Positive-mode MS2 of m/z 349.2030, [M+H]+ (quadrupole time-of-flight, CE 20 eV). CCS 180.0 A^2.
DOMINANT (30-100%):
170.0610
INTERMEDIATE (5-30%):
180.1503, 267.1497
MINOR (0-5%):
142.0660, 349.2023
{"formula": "C21H24N4O", "smiles": "Cc1cnn(CC2CCCCN2C(=O)Cc2cccc3cccnc23)c1", "name": "1-{2-[(4-methyl-1H-pyrazol-1-yl)methyl]piperidin-1-yl}-2-(quinolin-8-yl)ethan-1-one"}
